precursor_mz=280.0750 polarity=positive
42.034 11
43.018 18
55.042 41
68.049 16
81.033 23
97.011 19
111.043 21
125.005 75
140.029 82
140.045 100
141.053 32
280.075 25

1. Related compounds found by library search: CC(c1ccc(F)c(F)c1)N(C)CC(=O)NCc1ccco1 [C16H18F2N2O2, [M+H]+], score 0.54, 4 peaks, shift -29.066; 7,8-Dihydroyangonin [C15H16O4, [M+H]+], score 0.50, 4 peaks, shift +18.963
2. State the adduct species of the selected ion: [M+H]+
3. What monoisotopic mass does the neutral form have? 279.0678
4. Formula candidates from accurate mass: C12H13N3O3S (-0.1 ppm), C10H15F2N3S2 (+0.6 ppm), C12H11ClFN5 (-3.5 ppm), C7H13F4N3O2S (+4.5 ppm); 21 CHNOPSFCl formulas within 5 ppm
5. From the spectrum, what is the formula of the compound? C12H13N3O3S
6. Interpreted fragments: 140.045 C5H6N3O2+, 140.029 C7H8OS+, 125.005 C6H5OS+
7. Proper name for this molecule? Fexinidazole
8. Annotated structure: CSc1ccc(OCc2ncc([N+](=O)[O-])n2C)cc1
9. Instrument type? Orbitrap ID-X, MSn scans merged into one pseudo-MS2
10. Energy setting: merged NCE 20/30/40/60
